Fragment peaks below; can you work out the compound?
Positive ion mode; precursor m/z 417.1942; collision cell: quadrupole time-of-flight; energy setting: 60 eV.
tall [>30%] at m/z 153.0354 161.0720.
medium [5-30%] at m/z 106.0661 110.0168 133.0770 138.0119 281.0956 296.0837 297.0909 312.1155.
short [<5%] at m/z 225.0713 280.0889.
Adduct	[M+H]+
Formula	C21H25FN4O4
Smiles	COc1cccc(F)c1C(=O)NCC1CCn2ncc(C(=O)N3CCOCC3)c2C1
Name	2-fluoro-6-methoxy-N-{[3-(morpholine-4-carbonyl)-4H,5H,6H,7H-pyrazolo[1,5-a]pyridin-5-yl]methyl}benzamide
